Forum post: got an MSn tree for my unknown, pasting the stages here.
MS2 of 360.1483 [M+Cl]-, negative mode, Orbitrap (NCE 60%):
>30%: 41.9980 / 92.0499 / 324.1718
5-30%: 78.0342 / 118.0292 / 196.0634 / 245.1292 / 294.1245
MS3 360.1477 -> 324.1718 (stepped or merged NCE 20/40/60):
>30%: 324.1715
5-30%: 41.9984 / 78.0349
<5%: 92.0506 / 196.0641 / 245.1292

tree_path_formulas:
C19H23ClN3O2- -(ClH)-> C19H22N3O2-
Formula: C19H23N3O2
Smiles: CCCN(CCC)C(=O)c1ccc(NC(=O)c2ccncc2)cc1
